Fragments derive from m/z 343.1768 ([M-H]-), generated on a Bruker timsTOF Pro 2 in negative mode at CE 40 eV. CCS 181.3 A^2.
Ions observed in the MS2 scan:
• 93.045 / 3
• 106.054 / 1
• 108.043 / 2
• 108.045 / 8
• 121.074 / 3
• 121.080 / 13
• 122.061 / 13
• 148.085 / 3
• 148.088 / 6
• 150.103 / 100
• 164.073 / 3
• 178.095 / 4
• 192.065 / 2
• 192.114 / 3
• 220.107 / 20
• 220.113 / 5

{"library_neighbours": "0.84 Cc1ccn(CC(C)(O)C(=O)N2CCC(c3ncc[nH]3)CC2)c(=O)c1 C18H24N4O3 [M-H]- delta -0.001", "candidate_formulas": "C18H24N4O3 (-2.2 ppm), C11H29FN6OS2 (+3.6 ppm), C17H29ClN2O3 (-7.5 ppm); 45 CHNOPSFCl formulas within 10 ppm", "formula": "C18H24N4O3", "fragments": "220.107 C11H14N3O2-; 150.103 C8H12N3-; 148.088 C8H10N3-; 122.061 C7H8NO-; 108.045 C6H6NO-", "smiles": "Cc1ccn(CC(C)(O)C(=O)N2CCC(c3c[nH]cn3)CC2)c(=O)c1", "name": "1-{2-hydroxy-3-[4-(1H-imidazol-4-yl)piperidin-1-yl]-2-methyl-3-oxopropyl}-4-methyl-1,2-dihydropyridin-2-one"}
